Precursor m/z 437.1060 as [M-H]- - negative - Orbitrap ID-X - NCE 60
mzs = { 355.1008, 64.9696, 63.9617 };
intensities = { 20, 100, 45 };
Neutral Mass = 438.1129
Candidate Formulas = C16H23F5O6S (-0.6 ppm), C19H23ClN4O4S (+1.0 ppm), C15H28ClFO9S (+1.4 ppm), C21H23FO7S (-3.6 ppm); 149 CHNOPSFCl formulas within 5 ppm
Formula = C19H23ClN4O4S
Fragments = 355.1008 C15H20ClN4O2S-; 64.9696 HO2S-
Smiles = Cc1nn2c(c1-c1ccc(Cl)c(S(=O)(=O)NCCC(C)C)c1)NC(=O)CCC2=O
